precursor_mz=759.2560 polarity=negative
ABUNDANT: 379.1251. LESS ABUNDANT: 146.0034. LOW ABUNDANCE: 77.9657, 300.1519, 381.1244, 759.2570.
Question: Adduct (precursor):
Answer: [2M-H]-
Question: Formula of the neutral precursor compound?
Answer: C17H21FN4O3S
Question: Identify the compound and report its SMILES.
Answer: NS(=O)(=O)c1cnn(CCC(=O)NC(c2ccc(F)cc2)C2CCC2)c1
Question: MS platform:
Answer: Bruker timsTOF Pro 2
Question: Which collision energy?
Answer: 20/40/60 eV combined
Question: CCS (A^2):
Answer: 257.7
